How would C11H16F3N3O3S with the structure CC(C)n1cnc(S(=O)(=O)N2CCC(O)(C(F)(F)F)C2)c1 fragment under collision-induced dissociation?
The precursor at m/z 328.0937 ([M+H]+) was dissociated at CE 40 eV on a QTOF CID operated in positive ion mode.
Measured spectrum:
Peak	ProductMz	rel_int	assignment
1	130.992	100
2	156.064	55	C5H9F3NO+
3	173.039	53
4	286.047	22	C8H11F3N3O3S+
5	138.053	20	C5H7F3N+
6	154.048	10	C5H7F3NO+
7	109.077	10	C6H9N2+
8	149.002	6
9	70.065	6	C4H8N+
10	132.988	6
11	87.001	5	C2H3N2S+
12	136.037	5	C5H5F3N+
13	114.996	4	C3H3N2OS+
14	175.035	4
15	328.094	2	C11H17F3N3O3S+
16	191.049	2
CCS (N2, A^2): 167.3
